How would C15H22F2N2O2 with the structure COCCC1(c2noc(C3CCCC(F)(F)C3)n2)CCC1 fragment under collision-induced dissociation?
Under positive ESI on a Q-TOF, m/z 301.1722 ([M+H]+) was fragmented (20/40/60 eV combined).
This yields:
77.039/6|79.055/13|81.071/7 (C6H9+)|95.062/4|99.061/31 (C6H8F+)|110.061/3
119.067/4 (C6H9F2+)|123.092/21|138.092/3|155.119/9 (C8H15N2O+)|169.078/4|241.116/24 (C12H15F2N2O+)
249.140/2|269.147/100 (C14H19F2N2O+)|281.167/2 (C15H22FN2O2+)|301.173/26 (C15H23F2N2O2+)
